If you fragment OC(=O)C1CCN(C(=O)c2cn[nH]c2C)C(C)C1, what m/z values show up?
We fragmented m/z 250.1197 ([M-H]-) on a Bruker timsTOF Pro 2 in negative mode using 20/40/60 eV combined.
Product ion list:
x = [142.088, 250.120, 206.130, 81.046, 165.103, 150.067]
h = [1.00, 0.79, 0.18, 0.08, 0.07, 0.03]
annotation = ["C7H12NO2-", "C12H16N3O3-", "C11H16N3O-", "C4H5N2-", "C9H13N2O-", "C7H8N3O-"]
Collision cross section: 164.5
